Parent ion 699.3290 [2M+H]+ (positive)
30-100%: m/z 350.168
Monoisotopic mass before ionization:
349.1590
Formula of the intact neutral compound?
C21H20FN3O
MS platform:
Bruker timsTOF Pro 2
CE:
20 eV
Collision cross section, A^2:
259.8
